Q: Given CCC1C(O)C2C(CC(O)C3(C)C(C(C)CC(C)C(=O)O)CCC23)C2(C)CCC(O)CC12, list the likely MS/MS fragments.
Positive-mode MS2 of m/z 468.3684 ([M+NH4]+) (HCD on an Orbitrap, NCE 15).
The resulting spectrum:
faint: [167.085; 397.370; 468.368]
intense: [397.310 [C27H41O2+]; 415.320 [C27H43O3+]]
